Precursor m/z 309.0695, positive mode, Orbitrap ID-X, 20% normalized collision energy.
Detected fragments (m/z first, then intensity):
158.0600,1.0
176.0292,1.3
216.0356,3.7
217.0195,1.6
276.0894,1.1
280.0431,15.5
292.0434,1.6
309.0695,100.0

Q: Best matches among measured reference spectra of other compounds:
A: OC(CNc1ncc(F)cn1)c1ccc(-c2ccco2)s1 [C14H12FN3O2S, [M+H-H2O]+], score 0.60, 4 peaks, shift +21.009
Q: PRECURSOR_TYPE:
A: [M+H-H2O]+
Q: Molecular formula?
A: C17H14N2O3S
Q: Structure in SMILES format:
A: OC(CNc1nc2ccccc2o1)c1ccc(-c2ccco2)s1
